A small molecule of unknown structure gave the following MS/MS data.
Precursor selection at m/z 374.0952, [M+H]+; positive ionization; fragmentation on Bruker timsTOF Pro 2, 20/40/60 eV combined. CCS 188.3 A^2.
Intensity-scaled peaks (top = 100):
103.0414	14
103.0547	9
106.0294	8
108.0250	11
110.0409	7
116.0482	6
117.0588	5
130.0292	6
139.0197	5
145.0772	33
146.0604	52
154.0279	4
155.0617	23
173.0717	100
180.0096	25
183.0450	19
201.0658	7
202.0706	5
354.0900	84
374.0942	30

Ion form [M+H]+; neutral M computed as 374.0952 - 1.0073 = 373.0879.
formula_candidates=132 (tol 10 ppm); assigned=C18H13F2N3O4; error=+1.4 ppm; rdbe=13
Working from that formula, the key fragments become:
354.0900 C18H13FN3O4+, loss of hydrogen fluoride (FH)
201.0658 C11H9N2O2+, loss of C7H5F2NO2
180.0096 C8H3FNO3+, loss of C10H11FN2O
116.0482 C8H6N+, loss of C10H8F2N2O4
103.0414 C7H5N+, loss of C11H9F2N2O4
Taken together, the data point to Cn1nc(CC(=O)Nc2ccc3c(c2)OC(F)(F)O3)c2ccccc2c1=O (C18H13F2N3O4).
